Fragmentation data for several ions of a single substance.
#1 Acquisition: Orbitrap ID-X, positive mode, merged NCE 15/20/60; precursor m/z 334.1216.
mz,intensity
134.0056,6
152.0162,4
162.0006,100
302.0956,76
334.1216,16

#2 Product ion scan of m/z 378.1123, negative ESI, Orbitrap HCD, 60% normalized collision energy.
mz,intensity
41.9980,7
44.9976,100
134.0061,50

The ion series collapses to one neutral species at 333.1143 from 334.1216 as [M+H]+; 333.1141 from 378.1123 as [M+HCOO]-.
1. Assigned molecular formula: C16H19N3O3S
2. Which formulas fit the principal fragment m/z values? from the [M+H]+ precursor, 302.0956 C15H16N3O2S+, 162.0006 C8H4NOS+, 134.0056 C7H4NS+
3. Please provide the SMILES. c1c(C(=O)NCC2CCN(C(=O)OC)CC2)ccc2ncsc12
